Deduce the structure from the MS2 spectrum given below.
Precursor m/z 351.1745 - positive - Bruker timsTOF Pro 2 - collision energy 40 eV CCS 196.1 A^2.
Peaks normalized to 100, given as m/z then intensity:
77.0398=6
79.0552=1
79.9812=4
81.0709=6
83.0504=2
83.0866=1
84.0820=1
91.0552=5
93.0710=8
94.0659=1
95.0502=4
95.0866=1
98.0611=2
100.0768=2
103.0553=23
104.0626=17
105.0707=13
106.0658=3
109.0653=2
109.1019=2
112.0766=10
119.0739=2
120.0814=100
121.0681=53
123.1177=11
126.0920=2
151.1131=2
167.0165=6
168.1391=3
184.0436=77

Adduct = [M+H]+
Precursor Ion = C18H27N2O3S+
Formula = C18H26N2O3S
Rdbe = 7
Groups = amide, sulfonamide, benzene ring
Smiles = CC(C)=CC1C(C(=O)NC(C)c2ccc(S(N)(=O)=O)cc2)C1(C)C
